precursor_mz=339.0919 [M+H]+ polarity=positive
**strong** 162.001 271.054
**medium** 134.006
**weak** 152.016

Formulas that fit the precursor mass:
C14H21ClFO4P (-1.1 ppm), C17H14N4O2S (+2.6 ppm), C13H14N4O7 (-4.8 ppm); 52 CHNOPSFCl formulas within 5 ppm
State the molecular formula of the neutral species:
C17H14N4O2S
Which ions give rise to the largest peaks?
271.054 C14H11N2O2S+, 162.001 C8H4NOS+, 134.006 C7H4NS+
Functional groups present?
amide; benzene ring; furan; pyrazole; thiazole
In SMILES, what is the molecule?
O=C(NCC(c1ccco1)n1cccn1)c1ccc2ncsc2c1
Instrument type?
Orbitrap ID-X
CE:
NCE 15/20/60 merged
